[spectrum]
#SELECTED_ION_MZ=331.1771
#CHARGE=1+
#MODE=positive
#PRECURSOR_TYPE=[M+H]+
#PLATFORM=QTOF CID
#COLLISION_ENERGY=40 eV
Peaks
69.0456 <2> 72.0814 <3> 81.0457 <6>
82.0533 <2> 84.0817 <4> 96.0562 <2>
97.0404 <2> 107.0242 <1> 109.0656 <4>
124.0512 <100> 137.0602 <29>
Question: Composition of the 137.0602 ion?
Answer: C8H9O2+
Question: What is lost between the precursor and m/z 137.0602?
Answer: C9H14N4O
Question: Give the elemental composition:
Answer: C17H22N4O3
Question: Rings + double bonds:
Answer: 9
Question: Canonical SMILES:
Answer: COc1ccc2c(c1)OC(C)(C)CN(C(=O)Nc1cnn(C)c1)C2
